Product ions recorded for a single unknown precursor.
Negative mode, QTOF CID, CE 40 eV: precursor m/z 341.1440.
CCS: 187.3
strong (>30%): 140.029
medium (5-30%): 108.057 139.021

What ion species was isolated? [M-H]-
Chemical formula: C18H22N4OS
Suggested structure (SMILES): C1(=O)C(Sc2nnc(C3CC3)[nH]2)CCN1c1c(C)cc(C)cc1C
